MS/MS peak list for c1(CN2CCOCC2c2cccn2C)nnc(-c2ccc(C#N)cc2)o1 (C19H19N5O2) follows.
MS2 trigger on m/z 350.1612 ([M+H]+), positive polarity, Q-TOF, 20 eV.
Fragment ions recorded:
strong (>30%): 124.076 [C7H10NO+] 227.093 [C12H11N4O+] 255.089 [C13H11N4O2+]
medium (5-30%): 94.066 [C6H8N+] 98.061 [C5H8NO+] 150.092 [C9H12NO+] 166.111 179.118 [C10H15N2O+] 350.162 [C19H20N5O2+]
weak (<5%): 96.082 [C6H10N+] 122.097 [C8H12N+] 184.051 [C10H6N3O+] 204.114 [C11H14N3O+] 269.105 [C14H13N4O2+]
Collision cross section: 190.6
